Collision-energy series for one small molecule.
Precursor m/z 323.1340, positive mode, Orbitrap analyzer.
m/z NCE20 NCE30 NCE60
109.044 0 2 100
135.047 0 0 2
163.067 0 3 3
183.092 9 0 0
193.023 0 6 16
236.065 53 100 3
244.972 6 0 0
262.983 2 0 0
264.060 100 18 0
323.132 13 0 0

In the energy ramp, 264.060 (C12H11FN3OS+) starts as the base peak and 109.044 (C7H6F+) ends as it.
ADDUCT: [M+H]+
FORMULA: C15H19FN4OS
SMILES: CC(C)NC(=O)CN(C)c1nnc(Cc2ccc(F)cc2)s1
